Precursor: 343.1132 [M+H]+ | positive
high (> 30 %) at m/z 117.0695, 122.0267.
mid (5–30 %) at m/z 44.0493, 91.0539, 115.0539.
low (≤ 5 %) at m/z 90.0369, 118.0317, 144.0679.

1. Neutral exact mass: 342.1072
2. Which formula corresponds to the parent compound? C15H22N2O3S2
3. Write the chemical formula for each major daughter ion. 122.0267 C3H8NO2S+; 117.0695 C9H9+; 115.0539 C9H7+; 91.0539 C7H7+; 44.0493 C2H6N+
4. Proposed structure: C1CC(c2ccccc2)SCCN1C(=O)CN(C)S(C)(=O)=O
5. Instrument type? Orbitrap ID-X
6. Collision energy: NCE 60
